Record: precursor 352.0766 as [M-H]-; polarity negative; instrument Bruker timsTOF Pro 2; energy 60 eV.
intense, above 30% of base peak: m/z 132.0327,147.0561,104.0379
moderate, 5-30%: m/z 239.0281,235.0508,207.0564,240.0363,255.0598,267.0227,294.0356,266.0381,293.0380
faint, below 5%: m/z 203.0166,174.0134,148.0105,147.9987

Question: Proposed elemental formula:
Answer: C18H15N3O3S
Question: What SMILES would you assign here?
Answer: COc1cccc(Nc2nc(-c3ccc4c(c3)NC(=O)CO4)cs2)c1
Question: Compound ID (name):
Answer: 6-{2-[(3-methoxyphenyl)amino]-1,3-thiazol-4-yl}-3,4-dihydro-2H-1,4-benzoxazin-3-one
